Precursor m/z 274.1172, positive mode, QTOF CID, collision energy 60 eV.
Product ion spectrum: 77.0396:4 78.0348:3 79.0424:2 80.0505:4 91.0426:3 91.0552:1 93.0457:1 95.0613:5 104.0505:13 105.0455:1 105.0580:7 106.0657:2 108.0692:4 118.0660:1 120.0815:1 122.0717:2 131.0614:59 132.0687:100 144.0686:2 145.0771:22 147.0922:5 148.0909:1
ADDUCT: [M+H]+
NEUTRAL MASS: 273.1089
PRECURSOR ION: C12H15F3N3O+
FRAGMENTS: 147.0922 C9H11N2+, 132.0687 C8H8N2+
FORMULA: C12H14F3N3O
RDBE: 6
GROUPS: amide; pyrimidine; trifluoromethyl
SMILES: Cc1ccnc(C(NC(=O)CC(F)(F)F)C2CC2)n1
